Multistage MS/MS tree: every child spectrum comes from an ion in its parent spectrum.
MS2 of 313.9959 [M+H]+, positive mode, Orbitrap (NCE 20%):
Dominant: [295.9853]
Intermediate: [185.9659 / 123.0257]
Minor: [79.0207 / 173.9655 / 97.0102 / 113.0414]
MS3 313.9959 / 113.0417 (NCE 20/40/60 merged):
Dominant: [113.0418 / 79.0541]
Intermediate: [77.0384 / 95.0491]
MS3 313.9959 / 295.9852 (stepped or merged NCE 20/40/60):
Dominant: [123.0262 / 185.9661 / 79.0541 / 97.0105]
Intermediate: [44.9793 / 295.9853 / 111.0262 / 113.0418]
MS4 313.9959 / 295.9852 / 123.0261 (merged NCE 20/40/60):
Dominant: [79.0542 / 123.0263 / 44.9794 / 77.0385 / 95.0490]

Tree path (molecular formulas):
C11H13BrN3OS+, minus C5H4BrN3O gives C6H9S+
C11H13BrN3OS+, minus H2O gives C11H11BrN3S+, minus C4H4BrN3 gives C7H7S+
{"formula": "C11H12BrN3OS", "smiles": "c1cc(C)c(C(O)CNc2ncc(Br)cn2)s1"}
